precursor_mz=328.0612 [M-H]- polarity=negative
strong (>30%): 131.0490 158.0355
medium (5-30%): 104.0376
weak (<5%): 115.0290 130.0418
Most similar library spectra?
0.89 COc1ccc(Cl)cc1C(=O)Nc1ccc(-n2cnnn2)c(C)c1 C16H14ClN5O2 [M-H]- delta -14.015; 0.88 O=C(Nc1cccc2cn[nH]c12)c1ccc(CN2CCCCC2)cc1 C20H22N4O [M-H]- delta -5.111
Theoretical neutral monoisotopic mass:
329.0680
Candidate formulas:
C11H21FNO3PS2 (+0.1 ppm), C15H12ClN5O2 (+1.6 ppm), C12H18ClF2NO3S (+6.3 ppm), C12H16ClN5O2S (-8.7 ppm); 82 CHNOPSFCl formulas within 10 ppm
What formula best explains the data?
C15H12ClN5O2
Canonical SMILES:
COc1ccc(Cl)cc1C(=O)Nc1ccc(-n2cnnn2)cc1
Which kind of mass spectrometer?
Bruker timsTOF Pro 2
Energy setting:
60 eV
CCS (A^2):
178.1
